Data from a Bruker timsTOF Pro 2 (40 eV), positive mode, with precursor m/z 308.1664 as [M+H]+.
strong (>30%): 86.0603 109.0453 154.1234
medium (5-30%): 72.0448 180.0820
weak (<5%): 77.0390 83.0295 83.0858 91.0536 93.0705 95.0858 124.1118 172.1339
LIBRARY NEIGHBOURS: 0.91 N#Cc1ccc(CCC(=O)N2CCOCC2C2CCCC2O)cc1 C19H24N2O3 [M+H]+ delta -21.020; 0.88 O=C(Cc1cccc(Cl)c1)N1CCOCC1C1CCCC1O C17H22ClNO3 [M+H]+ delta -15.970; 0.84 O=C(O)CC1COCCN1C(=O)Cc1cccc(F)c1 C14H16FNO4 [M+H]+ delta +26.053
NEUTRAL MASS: 307.1584
FORMULA: C17H22FNO3
GROUPS: amide, alcohol, benzene ring, morpholine, aryl fluoride
NAME: 2-(4-fluorophenyl)-1-[3-(2-hydroxycyclopentyl)morpholin-4-yl]ethan-1-one
SMILES: O=C(Cc1ccc(F)cc1)N1CCOCC1C1CCCC1O
